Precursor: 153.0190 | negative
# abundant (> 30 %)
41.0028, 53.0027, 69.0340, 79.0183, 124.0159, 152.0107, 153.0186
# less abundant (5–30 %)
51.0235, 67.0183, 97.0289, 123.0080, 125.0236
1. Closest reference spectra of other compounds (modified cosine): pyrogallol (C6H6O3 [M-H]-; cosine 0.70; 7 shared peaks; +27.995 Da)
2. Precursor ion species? [M-H]-
3. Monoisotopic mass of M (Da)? 154.0266
4. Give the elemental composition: C7H6O4
5. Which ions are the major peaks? 124.0159 C6H4O3-, 97.0289 C5H5O2-, 79.0183 C5H3O-
6. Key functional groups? aldehyde; phenol; benzene ring
7. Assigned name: 3,4,5-Trihydroxybenzaldehyde
8. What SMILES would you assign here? O=Cc1cc(O)c(O)c(O)c1
9. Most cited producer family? Fabaceae
10. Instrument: Orbitrap ID-X
11. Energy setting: NCE 60%
